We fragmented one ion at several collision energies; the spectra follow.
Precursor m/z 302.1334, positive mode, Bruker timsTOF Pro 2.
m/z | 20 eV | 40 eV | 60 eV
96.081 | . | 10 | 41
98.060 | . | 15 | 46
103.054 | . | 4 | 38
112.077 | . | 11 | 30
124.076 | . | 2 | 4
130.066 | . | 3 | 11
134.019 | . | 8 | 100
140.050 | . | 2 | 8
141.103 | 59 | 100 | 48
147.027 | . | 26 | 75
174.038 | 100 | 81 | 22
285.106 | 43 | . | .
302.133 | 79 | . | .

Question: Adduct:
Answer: [M+H]+
Question: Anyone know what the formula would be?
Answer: C16H19N3OS
Question: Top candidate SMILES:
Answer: NC(=O)C1CCN(Cc2ncc(-c3ccccc3)s2)CC1
